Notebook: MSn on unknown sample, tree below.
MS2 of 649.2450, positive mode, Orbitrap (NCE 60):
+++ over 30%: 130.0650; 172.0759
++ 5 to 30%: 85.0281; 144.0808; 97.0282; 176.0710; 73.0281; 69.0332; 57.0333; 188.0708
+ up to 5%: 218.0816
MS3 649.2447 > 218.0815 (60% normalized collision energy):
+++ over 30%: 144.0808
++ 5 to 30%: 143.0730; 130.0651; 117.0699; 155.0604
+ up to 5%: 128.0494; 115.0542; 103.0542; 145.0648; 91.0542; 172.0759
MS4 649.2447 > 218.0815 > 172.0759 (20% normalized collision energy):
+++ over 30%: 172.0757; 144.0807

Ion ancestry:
C27H41N2O16+ -(C15H29NO13)-> C12H12NO3+ -(CH2O2)-> C11H10NO+
What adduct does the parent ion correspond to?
[M+NH4]+
Elemental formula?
C27H37NO16
Class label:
Indoles and derivatives / Indolyl carboxylic acids and derivatives
Structure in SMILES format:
O=C(O)Cc1cn(C2OCC(OC3OC(CO)C(O)C(O)C3O)C(O)C2OC2OC(CO)C(O)C(O)C2O)c2ccccc12
